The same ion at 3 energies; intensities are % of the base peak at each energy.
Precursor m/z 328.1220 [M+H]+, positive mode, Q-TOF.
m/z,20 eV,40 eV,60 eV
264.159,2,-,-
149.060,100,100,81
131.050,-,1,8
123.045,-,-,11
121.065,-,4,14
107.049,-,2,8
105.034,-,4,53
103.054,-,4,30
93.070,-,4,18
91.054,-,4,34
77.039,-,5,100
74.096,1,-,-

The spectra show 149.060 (C9H9O2+) as the strongest signal at low energy, with 77.039 (C6H5+) taking its place at high energy.
Provide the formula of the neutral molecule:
C15H21NO5S
2D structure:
CCN(CC)C(=O)CS(=O)(=O)Cc1cccc2c1OCCO2
